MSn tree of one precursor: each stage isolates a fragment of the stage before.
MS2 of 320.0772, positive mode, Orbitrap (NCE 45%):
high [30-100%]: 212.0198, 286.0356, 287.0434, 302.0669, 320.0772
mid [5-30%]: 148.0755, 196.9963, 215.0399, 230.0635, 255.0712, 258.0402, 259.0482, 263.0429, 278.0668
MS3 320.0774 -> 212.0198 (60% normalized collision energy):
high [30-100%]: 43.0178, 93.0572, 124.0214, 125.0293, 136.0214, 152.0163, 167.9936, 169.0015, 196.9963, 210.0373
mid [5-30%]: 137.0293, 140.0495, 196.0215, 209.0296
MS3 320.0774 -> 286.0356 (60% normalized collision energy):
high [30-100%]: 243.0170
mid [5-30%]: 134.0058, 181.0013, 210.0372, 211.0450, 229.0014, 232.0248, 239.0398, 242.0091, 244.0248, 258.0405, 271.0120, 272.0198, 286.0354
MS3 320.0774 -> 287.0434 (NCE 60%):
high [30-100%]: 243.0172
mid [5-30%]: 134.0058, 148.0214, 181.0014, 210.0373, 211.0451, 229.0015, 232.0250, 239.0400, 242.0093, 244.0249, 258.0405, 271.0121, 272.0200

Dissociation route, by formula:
C16H18NO2S2+ -(C7H8O)-> C9H10NOS2+
C16H18NO2S2+ -(CH6O)-> C15H12NOS2+
C16H18NO2S2+ -(CH5O)-> C15H13NOS2+
Question: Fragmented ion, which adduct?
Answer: [M+H]+
Question: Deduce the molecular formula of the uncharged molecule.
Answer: C16H17NO2S2
Question: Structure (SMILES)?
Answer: COc1ccc(-n2c(C)cc(SC)c(C(C)=O)c2=S)cc1
